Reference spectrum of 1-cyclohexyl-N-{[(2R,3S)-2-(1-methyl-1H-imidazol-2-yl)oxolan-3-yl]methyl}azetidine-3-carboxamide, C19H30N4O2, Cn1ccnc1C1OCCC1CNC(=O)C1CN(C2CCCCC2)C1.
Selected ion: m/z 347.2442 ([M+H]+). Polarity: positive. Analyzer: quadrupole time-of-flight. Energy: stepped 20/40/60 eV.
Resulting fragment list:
347.2451 [100%] (C19H31N4O2+) / 153.1026 [49%] (C8H13N2O+) / 236.1401 [49%] (C12H18N3O2+) / 165.1027 [38%] (C9H13N2O+) / 135.0921 [17%] (C8H11N2+) / 112.1125 [11%] (C7H14N+) / 123.0921 [9%] (C7H11N2+) / 147.0922 [9%] (C9H11N2+) / 134.0840 [7%] (C8H10N2+) / 95.0610 [6%] (C5H7N2+) / 122.0841 [5%] (C7H10N2+) / 218.1295 [4%] (C12H16N3O+) / 83.0861 [4%] (C6H11+) / 133.0767 [4%] (C8H9N2+) / 107.0608 [4%] (C6H7N2+) / 83.0498 [3%] (C5H7O+) / 151.0870 [3%] (C8H11N2O+) / 111.0560 [2%] (C5H7N2O+)
Collision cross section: 189.9
